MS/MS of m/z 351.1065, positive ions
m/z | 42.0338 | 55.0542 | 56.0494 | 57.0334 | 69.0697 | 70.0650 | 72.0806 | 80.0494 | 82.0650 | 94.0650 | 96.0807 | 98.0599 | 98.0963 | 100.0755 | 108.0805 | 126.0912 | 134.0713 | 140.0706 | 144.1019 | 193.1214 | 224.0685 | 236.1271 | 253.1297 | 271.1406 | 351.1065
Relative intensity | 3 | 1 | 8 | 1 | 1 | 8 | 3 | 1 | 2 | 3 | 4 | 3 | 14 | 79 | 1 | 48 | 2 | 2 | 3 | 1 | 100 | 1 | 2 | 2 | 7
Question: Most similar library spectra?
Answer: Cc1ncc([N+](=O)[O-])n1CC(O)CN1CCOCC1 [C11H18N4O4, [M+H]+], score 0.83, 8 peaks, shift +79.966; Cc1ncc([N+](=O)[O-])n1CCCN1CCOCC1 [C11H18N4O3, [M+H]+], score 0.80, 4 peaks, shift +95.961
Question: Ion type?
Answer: [M+H]+
Question: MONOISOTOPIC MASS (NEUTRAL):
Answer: 350.0991
Question: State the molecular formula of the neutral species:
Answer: C11H19N4O7P
Question: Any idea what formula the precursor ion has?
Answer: C11H20N4O7P+
Question: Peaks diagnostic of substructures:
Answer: 100.0755 = methylene-morpholinium
Question: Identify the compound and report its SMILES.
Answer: Cc1ncc([N+](=O)[O-])n1CC(CN1CCOCC1)OP(=O)(O)O
Question: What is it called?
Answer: Dextrorotation nimorazole phosphate ester
Question: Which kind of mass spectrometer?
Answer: Orbitrap ID-X
Question: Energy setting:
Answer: stepped or merged NCE 20/30/60
